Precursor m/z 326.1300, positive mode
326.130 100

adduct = [M+H]+
candidate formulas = C18H16FN3O2 (+0.2 ppm), C12H21ClF5NO (-1.4 ppm), C13H17ClFN7 (+2.8 ppm), C13H16F5N3O (+4.2 ppm), C10H23N5O3S2 (-4.6 ppm); 25 CHNOPSFCl formulas within 5 ppm
formula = C18H16FN3O2
rdbe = 12
instrument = Orbitrap ID-X
collision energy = NCE 20
